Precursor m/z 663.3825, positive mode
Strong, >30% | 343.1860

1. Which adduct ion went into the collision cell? [2M+Na]+
2. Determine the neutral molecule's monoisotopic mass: 320.1961
3. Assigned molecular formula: C15H24N6O2
4. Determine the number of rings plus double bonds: 7
5. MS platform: Bruker timsTOF Pro 2
6. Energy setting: 20 eV
7. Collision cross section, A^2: 242.8
